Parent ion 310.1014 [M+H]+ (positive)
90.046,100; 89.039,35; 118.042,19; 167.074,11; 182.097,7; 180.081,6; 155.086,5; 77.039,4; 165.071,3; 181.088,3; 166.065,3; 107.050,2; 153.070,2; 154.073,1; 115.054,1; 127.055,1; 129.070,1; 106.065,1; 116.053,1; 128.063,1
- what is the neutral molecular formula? C17H15N3OS
- Proposed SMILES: O=C(Nc1ccccc1)c1ccc(CSc2ncc[nH]2)cc1
- Which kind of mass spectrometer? Bruker timsTOF Pro 2
- CE: 60 eV
- Collision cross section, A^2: 178.7
